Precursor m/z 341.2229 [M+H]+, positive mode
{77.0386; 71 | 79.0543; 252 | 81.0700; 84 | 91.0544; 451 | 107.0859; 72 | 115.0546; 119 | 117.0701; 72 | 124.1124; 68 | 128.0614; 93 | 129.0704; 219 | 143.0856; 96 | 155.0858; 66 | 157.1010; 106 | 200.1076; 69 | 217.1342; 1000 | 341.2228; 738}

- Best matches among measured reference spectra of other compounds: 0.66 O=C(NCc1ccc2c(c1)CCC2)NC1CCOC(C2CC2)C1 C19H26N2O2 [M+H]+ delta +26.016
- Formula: C21H28N2O2
- Suggested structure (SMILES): c1(C2CC3CN(C(=O)NC4CCOC45CCCC5)CC32)ccccc1
- Library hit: rac-(1R,5S,6R)-N-{1-oxaspiro[4.4]nonan-4-yl}-6-phenyl-3-azabicyclo[3.2.0]heptane-3-carboxamide
- Instrument: Bruker timsTOF Pro 2
- CE: stepped 20/40/60 eV
- Collision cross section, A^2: 189.5
